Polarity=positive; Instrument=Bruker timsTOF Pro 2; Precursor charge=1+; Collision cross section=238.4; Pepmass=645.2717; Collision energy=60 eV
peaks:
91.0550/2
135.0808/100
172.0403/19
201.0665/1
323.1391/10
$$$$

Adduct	[2M+H]+
Formula	C19H18N2O3
Smiles	COc1ccc(CNC(=O)c2c[nH]c(=O)c3ccccc23)cc1C
